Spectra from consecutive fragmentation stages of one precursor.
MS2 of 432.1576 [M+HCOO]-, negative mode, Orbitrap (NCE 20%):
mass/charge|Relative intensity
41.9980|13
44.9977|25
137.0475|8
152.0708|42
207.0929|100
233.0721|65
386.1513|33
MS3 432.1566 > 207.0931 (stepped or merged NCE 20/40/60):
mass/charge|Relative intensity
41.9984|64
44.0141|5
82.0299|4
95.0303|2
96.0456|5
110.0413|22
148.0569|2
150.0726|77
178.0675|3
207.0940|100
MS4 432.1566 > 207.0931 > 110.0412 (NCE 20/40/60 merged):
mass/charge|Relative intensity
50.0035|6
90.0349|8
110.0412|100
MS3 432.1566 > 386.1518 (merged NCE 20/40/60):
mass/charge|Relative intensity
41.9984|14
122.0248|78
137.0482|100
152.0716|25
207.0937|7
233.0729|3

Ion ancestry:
C21H23FN3O6- -(CH2O2)-> C20H21FN3O4-
Formula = C20H22FN3O4
Smiles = COc1cccc(NC(=O)NCC2CC(=O)N(c3ccc(F)cc3)C2)c1OC
